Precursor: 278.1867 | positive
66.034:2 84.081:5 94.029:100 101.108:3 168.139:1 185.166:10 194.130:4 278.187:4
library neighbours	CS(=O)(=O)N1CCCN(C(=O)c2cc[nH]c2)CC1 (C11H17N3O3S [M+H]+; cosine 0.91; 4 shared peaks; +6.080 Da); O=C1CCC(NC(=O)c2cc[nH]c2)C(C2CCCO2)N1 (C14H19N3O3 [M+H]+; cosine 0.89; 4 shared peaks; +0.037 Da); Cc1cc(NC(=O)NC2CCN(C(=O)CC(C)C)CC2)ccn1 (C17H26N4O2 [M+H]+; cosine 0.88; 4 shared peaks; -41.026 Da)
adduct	[M+H]+
neutral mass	277.1790
formula	C15H23N3O2
fragments	194.130 C10H16N3O+; 185.166 C10H21N2O+; 94.029 C5H4NO+; 84.081 C5H10N+
name	N-[1-(3-methylbutanoyl)piperidin-4-yl]-1H-pyrrole-3-carboxamide
smiles	CC(C)CC(=O)N1CCC(NC(=O)c2cc[nH]c2)CC1
instrument	Bruker timsTOF Pro 2
collision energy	stepped 20/40/60 eV
ccs	167.0
